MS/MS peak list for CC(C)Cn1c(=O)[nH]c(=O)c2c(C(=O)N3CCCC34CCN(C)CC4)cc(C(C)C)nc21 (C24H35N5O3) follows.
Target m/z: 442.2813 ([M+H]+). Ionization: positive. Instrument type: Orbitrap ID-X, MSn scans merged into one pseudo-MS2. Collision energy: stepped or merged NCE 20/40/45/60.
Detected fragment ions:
**dominant (above 30% of base peak)** 232.0718 [C11H10N3O3+],95.0854 [C7H11+]
**intermediate (5-30%)** 442.2810 [C24H36N5O3+],288.1345 [C15H18N3O3+],214.0613 [C11H8N3O2+],189.0534,179.0816,161.0709,146.0475,118.0525 [C7H6N2+],112.1119 [C7H14N+],96.0807 [C6H10N+],67.0542 [C5H7+],57.0698 [C4H9+],55.0542 [C4H7+],44.0493 [C2H6N+]
**minor (below 5%)** 217.0484,133.0760 [C8H9N2+],116.0495,91.0542 [C7H7+]
